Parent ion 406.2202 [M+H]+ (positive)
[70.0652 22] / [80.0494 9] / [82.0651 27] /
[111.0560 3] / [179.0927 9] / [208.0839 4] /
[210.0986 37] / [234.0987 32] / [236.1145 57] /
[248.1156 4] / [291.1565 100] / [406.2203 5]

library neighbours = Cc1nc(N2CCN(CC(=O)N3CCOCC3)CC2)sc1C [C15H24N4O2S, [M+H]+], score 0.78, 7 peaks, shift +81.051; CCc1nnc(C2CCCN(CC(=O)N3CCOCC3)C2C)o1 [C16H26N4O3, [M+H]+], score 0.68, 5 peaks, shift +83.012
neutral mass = 405.2125
candidate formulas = C18H27N7O4 (+1.2 ppm), C21H26F3N5 (-2.7 ppm), C17H32ClN5O4 (-3.4 ppm); 70 CHNOPSFCl formulas within 10 ppm
formula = C18H27N7O4
fragments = 291.1565 C13H19N6O2+; 236.1145 C10H14N5O2+; 210.0986 C8H12N5O2+
smiles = n1(C)c(=O)n(C)c(=O)c2c1nc(N1CCN(CC(=O)N3CCOCC3)CC1)n2C
name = 1,3,7-trimethyl-8-{4-[2-(morpholin-4-yl)-2-oxoethyl]piperazin-1-yl}-2,3,6,7-tetrahydro-1H-purine-2,6-dione
instrument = Bruker timsTOF Pro 2
collision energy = 40 eV
ccs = 197.2
